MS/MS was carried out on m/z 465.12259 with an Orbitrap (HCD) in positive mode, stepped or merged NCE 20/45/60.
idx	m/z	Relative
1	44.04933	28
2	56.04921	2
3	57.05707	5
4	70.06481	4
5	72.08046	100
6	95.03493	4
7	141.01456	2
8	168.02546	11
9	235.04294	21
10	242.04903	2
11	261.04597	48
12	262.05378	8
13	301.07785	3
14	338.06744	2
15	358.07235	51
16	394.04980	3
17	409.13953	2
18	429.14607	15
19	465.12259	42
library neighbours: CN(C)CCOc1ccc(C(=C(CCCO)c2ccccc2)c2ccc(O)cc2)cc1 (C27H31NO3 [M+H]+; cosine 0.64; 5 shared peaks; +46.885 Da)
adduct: [M+H]+
neutral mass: 464.1151
candidate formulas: C18H18ClF5N6O (+0.5 ppm), C16H23ClF2N8S2 (+2.0 ppm), C16H23ClFN6O5P (+2.8 ppm), C14H19F2N8O6P (+4.3 ppm), C16H25N4O8PS (+4.8 ppm); 188 CHNOPSFCl formulas within 5 ppm
formula: C18H18ClF5N6O
precursor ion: C18H19ClF5N6O+
neutral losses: ClH (hydrogen chloride) to 429.14607
groups: secondary amine, benzene ring, pyrimidine, trifluoromethyl, aryl fluoride, aryl chloride
smiles: CNCCCOc1cc(F)c(-c2c(Cl)nc3ncnn3c2NC(C)C(F)(F)F)c(F)c1
name: Cevipabulin
